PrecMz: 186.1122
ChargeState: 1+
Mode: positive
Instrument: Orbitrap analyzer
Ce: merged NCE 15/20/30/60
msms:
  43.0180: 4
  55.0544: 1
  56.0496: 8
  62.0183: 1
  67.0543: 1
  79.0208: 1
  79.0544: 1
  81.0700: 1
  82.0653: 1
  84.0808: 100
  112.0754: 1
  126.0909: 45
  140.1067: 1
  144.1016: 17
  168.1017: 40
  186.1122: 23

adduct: [M+H]+
neutral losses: H2O (water) to 168.1017; C2H4O2 (acetic acid) to 126.0909
formula: C9H15NO3
smiles: C1CCC(CC(=O)O)N(C(C)=O)C1
name: 1-Acetyl-2-piperidineacetic Acid
